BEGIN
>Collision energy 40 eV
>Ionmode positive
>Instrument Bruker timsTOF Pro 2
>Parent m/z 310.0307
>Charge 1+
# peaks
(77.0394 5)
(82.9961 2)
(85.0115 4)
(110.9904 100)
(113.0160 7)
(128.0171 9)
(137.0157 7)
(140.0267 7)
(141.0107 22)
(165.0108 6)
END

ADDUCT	[M+H]+
FORMULA	C14H12ClNO3S
SMILES	O=C(O)CC(NC(=O)c1cccs1)c1ccccc1Cl
